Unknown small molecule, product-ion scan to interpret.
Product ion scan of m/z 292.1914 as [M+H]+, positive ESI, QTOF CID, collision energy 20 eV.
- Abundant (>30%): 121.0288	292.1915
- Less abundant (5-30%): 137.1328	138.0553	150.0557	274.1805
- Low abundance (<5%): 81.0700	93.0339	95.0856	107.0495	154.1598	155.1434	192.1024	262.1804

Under [M+H]+, neutral M equals 292.1914 - 1.0073 = 291.1841 Da.
Only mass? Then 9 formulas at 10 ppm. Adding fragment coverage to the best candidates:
C10H25N7OS 0.0 ppm, 16%
C17H25NO3 +2.3 ppm, 100%
C12H26ClN5O +5.3 ppm, 90%
C11H26N5O2P +5.9 ppm, 23%
Fragments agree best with C17H25NO3, which has 6 rings plus double bonds and a +2.3 ppm error.
Breaking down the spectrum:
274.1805 C17H24NO2+, loss of water (H2O)
150.0557 C8H8NO2+, loss of C9H18O
138.0553 C7H8NO2+, loss of C10H18O
137.1328 C10H17+, loss of C7H9NO3
121.0288 C7H5O2+, loss of C10H21NO
Substructure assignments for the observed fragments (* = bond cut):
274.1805 *c1cccc(C(=O)NCC(C)(C)CC2CCOCC2)c1
150.0557 *CNC(=O)c1cccc(O)c1
138.0553 *NC(=O)c1cccc(O)c1
121.0288 *C(=O)c1cccc(O)c1
This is N-[2,2-dimethyl-3-(oxan-4-yl)propyl]-3-hydroxybenzamide (C17H25NO3): CC(C)(CNC(=O)c1cccc(O)c1)CC1CCOCC1
